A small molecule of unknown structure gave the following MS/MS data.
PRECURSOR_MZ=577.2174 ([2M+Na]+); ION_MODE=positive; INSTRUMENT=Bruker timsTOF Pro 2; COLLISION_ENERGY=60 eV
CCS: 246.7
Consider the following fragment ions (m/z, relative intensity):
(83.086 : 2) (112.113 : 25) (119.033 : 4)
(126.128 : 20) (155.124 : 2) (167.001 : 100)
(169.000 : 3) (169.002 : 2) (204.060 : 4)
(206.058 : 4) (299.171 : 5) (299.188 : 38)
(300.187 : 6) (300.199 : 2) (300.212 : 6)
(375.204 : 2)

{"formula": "C15H19NO2S", "name": "5-methyl-3-({[4-(propan-2-yl)phenyl]methanesulfinyl}methyl)-1,2-oxazole", "smiles": "Cc1cc(CS(=O)Cc2ccc(C(C)C)cc2)no1"}
